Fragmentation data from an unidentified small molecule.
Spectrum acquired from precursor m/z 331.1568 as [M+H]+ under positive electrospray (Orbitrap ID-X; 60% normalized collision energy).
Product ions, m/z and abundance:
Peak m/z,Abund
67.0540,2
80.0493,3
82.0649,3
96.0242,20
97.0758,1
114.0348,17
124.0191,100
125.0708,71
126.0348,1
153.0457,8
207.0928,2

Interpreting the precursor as [M+H]+ gives M = 331.1568 - 1.0073, i.e. 330.1495 Da.
Elemental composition C17H19FN4O2 (+1.0 ppm, RDBE 10), picked from 23 formulas within 5 ppm.
Peak-by-peak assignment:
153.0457 C7H6FN2O+, loss of C10H14N2O
125.0708 C6H9N2O+, loss of C11H11FN2O
124.0191 C6H3FNO+, loss of C11H17N3O
96.0242 C5H3FN+, loss of C12H17N3O2
Which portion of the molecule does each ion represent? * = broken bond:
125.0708 *Oc1ncc(CC)cn1
124.0191 *C(=O)c1cncc(F)c1
96.0242 *c1cncc(F)c1
Verdict: CCc1cnc(OC2CCN(C(=O)c3cncc(F)c3)CC2)nc1 (formula C17H19FN4O2).
